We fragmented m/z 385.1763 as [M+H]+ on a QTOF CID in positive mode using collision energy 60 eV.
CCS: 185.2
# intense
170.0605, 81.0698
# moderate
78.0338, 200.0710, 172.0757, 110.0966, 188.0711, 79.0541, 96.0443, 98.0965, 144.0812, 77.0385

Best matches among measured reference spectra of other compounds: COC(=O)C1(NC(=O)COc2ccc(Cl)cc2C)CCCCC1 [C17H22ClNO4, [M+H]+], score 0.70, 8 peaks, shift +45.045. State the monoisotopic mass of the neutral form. 384.1685. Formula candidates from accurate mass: C21H24N2O5 (+1.3 ppm), C20H25N4O2P (-6.5 ppm), C16H30F2N2O2S2 (-6.9 ppm); 96 CHNOPSFCl formulas within 10 ppm. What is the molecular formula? C21H24N2O5. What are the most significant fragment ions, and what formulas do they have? 200.0710 C12H10NO2+, 172.0757 C11H10NO+, 170.0605 C11H8NO+, 81.0698 C6H9+, 78.0338 C5H4N+. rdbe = 11. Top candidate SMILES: COC(=O)C1(NC(=O)COc2ccc(Oc3ccccn3)cc2)CCCCC1.
